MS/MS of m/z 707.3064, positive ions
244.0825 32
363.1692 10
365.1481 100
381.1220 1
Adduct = [2M+Na]+
Formula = C19H22N2O4
Instrument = Bruker timsTOF Pro 2
Collision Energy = 40 eV
Ccs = 255.1
